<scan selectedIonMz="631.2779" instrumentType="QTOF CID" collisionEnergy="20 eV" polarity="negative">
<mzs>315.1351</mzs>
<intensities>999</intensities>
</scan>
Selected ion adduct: [2M-H]-. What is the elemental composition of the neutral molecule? C17H20N2O4. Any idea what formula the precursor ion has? C34H39N4O8-. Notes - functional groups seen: carboxylic acid; amide; benzene ring. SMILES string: c1(C)noc(C)c1C(C)C(=O)NCc1ccc(C(=O)O)c(C)c1.
